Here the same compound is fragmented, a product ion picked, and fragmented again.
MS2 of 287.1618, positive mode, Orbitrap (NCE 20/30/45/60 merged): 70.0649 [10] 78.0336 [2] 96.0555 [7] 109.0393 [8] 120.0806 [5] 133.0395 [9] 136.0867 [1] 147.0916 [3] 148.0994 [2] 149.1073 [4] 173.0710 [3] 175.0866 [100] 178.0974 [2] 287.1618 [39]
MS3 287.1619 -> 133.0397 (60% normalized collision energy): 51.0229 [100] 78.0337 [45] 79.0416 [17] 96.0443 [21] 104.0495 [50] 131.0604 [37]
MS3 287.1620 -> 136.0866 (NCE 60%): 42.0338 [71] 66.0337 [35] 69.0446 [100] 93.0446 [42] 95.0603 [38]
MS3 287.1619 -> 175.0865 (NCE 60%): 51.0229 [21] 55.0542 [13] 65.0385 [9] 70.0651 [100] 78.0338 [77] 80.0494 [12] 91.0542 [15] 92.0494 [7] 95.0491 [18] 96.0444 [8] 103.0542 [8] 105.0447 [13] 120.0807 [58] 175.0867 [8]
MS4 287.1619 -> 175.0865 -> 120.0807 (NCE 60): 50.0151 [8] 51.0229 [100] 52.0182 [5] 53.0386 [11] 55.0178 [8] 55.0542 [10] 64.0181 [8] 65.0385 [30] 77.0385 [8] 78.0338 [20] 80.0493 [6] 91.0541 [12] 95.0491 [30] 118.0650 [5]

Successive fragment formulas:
C14H19N6O+ -(C7H14N4)-> C7H5N2O+
C14H19N6O+ -(C7H9N3O)-> C7H10N3+
C14H19N6O+ -(C4H8N4)-> C10H11N2O+ -(C2HNO)-> C8H10N+
Q: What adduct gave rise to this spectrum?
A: [M+H]+
Q: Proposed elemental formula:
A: C14H18N6O
Q: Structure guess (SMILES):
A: Cn1ncc(CNC(=O)c2ccc(N3CCCC3)nc2)n1
